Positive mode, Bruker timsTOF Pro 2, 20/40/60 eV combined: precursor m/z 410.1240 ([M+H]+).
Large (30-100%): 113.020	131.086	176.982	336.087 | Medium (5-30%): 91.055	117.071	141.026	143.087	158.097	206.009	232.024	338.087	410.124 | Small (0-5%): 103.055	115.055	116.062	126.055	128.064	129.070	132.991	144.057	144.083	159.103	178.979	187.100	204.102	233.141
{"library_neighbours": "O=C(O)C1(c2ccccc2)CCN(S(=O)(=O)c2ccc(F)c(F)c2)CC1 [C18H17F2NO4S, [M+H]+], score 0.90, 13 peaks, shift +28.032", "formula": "C20H21F2NO4S", "fragments": "336.087 C17H16F2NO2S+, 176.982 C6H3F2O2S+, 113.020 C6H3F2+", "name": "ethyl 1-(3,4-difluorobenzenesulfonyl)-4-phenylpiperidine-4-carboxylate", "smiles": "N1(S(=O)(=O)c2ccc(F)c(F)c2)CCC(C(=O)OCC)(c2ccccc2)CC1"}
